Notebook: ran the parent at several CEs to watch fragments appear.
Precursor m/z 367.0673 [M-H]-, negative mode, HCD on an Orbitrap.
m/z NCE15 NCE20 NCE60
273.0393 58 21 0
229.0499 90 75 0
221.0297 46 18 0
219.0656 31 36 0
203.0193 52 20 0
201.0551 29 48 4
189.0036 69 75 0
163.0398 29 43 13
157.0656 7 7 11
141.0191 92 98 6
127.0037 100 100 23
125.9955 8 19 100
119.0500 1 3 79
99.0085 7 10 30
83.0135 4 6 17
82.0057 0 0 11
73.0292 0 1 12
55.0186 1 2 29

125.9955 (C5H2O4-) becomes the base peak at high energy, while 127.0037 (C5H3O4-) holds that role at low energy.
{"fragments": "273.0393 C14H9O6-, 229.0499 C13H9O4-, 221.0297 C7H9O8-, 219.0656 C12H11O4-, 203.0193 C7H7O7-, 189.0036 C6H5O7-, 163.0398 C9H7O3-, 141.0191 C6H5O4-", "formula": "C16H16O10", "class": "Hydroxycinnamic acids and derivatives", "smiles": "COC(=O)C(O)(CC(=O)O)C(OC(=O)C=Cc1ccc(O)cc1)C(=O)O"}
